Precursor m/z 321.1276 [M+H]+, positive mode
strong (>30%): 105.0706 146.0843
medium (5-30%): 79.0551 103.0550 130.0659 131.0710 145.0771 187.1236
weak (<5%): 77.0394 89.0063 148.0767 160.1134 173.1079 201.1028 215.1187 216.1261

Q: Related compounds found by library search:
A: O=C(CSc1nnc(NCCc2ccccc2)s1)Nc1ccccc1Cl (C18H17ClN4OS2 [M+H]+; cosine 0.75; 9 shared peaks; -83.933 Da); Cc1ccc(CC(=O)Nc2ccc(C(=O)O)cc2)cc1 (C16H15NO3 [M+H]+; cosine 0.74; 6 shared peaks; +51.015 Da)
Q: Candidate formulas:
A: C14H25O4PS (-2.5 ppm), C16H20N2O3S (+2.7 ppm), C17H13FN6 (+5.5 ppm), C18H21ClO3 (+7.5 ppm), C17H21O4P (+8.1 ppm); 56 CHNOPSFCl formulas within 10 ppm
Q: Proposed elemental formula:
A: C16H20N2O3S
Q: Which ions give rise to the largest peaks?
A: 187.1236 C12H15N2+; 146.0843 C9H10N2+; 145.0771 C9H9N2+; 105.0706 C8H9+; 103.0550 C8H7+
Q: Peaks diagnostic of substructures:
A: 77.0394 = phenyl
Q: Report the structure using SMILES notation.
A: c1(C)ccccc1Cc1noc(C(C)(C)S(=O)(=O)C2CC2)n1
Q: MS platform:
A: Bruker timsTOF Pro 2
Q: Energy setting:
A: 40 eV
Q: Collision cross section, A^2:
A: 168.9
